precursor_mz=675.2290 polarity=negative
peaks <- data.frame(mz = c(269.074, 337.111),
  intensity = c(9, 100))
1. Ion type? [2M-H]-
2. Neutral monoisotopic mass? 338.1179
3. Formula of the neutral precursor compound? C18H15FN4O2
4. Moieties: amide; benzene ring; pyrazole; aryl fluoride
5. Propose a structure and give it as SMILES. c1cc(F)ccc1NC(=O)c1ccc(CNC(=O)c2cc[nH]n2)cc1
6. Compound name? N-({4-[(4-fluorophenyl)carbamoyl]phenyl}methyl)-1H-pyrazole-3-carboxamide
7. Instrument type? Bruker timsTOF Pro 2
8. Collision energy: 40 eV
9. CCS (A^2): 246.5
